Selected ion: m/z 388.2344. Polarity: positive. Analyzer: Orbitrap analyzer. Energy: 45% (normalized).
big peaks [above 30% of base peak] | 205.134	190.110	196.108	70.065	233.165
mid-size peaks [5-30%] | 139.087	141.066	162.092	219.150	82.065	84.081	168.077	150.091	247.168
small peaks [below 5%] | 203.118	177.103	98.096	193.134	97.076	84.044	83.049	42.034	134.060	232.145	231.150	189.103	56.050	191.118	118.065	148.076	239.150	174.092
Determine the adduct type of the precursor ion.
[M+H]+
Calc. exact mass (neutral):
387.2270
Which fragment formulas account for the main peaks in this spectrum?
233.165 C14H21N2O+, 205.134 C12H17N2O+, 196.108 C9H14N3O2+, 190.110 C11H14N2O+, 70.065 C4H8N+
Label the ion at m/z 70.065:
C4H8N+
The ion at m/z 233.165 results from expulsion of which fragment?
C6H9N3O2
Which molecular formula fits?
C20H29N5O3
Sum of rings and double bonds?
9
Q: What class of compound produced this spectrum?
Diazinanes / Piperazines
Identity:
urapidil
Annotated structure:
O=c1n(C)c(NCCCN2CCN(c3ccccc3OC)CC2)cc(=O)n1C
